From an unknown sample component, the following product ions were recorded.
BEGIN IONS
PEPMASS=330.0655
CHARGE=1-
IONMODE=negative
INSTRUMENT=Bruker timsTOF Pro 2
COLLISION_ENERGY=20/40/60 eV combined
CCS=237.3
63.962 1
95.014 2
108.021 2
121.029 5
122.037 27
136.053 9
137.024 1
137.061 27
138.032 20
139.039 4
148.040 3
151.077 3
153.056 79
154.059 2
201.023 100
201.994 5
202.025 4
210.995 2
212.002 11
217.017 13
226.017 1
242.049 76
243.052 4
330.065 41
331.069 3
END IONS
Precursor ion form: [M-H]-. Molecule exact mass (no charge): 331.0726. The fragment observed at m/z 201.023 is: C8H9O4S-. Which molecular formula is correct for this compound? C13H17NO7S. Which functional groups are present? carboxylic acid, methoxy, sulfonamide, benzene ring, morpholine. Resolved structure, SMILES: c1(OC)cc(OC)cc(S(=O)(=O)N2CCOCC2C(=O)O)c1.
